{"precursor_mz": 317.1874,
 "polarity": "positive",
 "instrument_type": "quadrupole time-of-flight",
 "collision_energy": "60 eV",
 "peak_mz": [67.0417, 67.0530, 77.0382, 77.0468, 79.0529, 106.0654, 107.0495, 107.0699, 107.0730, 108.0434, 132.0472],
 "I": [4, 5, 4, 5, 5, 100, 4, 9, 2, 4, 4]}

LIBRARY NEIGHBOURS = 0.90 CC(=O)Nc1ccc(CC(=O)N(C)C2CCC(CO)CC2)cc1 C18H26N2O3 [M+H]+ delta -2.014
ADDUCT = [M+H]+
FORMULA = C18H24N2O3
FRAGMENTS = 108.0434 C6H6NO+, 106.0654 C7H8N+, 79.0529 C6H7+, 77.0382 C6H5+, 67.0530 C5H7+, 67.0417 C4H5N+
NAME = N-(4-{[(1-hydroxybutan-2-yl)carbamoyl]methyl}phenyl)cyclopent-3-ene-1-carboxamide
SMILES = CCC(CO)NC(=O)Cc1ccc(NC(=O)C2CC=CC2)cc1
